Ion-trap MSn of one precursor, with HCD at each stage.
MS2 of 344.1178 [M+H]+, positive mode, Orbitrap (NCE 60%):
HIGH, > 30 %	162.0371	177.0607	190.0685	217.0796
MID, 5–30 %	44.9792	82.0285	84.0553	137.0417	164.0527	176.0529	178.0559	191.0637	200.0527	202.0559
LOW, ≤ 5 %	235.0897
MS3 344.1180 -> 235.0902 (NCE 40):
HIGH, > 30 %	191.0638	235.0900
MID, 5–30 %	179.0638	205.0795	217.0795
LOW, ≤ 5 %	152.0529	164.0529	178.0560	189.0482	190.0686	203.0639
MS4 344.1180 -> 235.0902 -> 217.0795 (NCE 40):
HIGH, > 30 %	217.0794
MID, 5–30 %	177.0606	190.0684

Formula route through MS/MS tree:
C16H18N5O2S+ -(C4H3N3O)-> C12H15N2OS+ -(H2O)-> C12H13N2S+
{"formula": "C16H17N5O2S", "smiles": "c12nc(N3CC(OC(=O)c4cn(C)nn4)C3)sc1c(C)ccc2C"}
